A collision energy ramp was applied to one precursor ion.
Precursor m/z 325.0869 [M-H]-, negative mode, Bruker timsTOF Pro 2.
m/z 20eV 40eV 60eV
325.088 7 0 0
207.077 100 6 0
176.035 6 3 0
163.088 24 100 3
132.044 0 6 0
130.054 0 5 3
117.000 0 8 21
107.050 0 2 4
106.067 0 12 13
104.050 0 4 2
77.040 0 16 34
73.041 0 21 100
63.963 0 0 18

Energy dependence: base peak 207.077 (C10H11N2O3-) at low CE -> 73.041 (C2H5N2O-) at high CE.
Label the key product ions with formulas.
207.077 C10H11N2O3-; 163.088 C9H11N2O-; 117.000 C4H5O2S-; 106.067 C7H8N-; 77.040 C6H5-; 73.041 C2H5N2O-; 63.963 O2S-
Give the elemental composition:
C14H18N2O5S
What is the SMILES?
CN(C(=O)NCc1cccc(C(=O)O)c1)C1CCS(=O)(=O)C1
